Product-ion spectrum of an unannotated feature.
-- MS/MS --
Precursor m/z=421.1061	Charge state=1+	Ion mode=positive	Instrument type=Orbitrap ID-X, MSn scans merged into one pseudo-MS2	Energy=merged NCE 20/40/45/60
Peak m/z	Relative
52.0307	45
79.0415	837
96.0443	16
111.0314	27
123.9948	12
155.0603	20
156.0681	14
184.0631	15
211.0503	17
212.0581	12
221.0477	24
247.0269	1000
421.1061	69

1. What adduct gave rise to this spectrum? [M+H]+
2. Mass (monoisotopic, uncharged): 420.0989
3. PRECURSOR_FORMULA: C22H18ClN4O3+
4. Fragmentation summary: 247.0269 C12H8ClN2O2+, 79.0415 C5H5N+
5. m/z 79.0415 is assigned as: C5H5N+
6. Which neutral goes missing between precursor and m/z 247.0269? C10H10N2O
7. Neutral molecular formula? C22H17ClN4O3
8. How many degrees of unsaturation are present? 16
9. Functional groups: amide, benzene ring, pyridine, aryl chloride
10. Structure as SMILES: Cn1nc(CC(=O)Nc2ccc(Oc3ccncc3)c(Cl)c2)c2ccccc2c1=O
